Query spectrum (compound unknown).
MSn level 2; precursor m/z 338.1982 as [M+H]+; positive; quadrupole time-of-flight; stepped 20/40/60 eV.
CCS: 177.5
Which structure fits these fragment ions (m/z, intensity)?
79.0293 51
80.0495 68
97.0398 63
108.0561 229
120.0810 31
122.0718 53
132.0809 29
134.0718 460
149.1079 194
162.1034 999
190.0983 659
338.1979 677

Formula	C19H23N5O
Groups	amide; aniline nitrogen; pyridine; piperidine; pyrrolidine; pyrimidine
Smiles	C1CC(c2ccccn2)N(C(=O)C2CCCN(c3ncccn3)C2)C1
Name	2-{3-[2-(pyridin-2-yl)pyrrolidine-1-carbonyl]piperidin-1-yl}pyrimidine
